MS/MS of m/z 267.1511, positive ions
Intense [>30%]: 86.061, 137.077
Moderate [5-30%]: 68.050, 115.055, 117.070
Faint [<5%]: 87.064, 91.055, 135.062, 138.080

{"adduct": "[M+H]+", "formula": "C14H19FN2O2", "rdbe": "6", "smiles": "C1(C(=O)NCCc2ccc(F)cc2C)CC(O)CN1", "instrument": "Bruker timsTOF Pro 2", "collision_energy": "40 eV", "ccs": "159.5"}
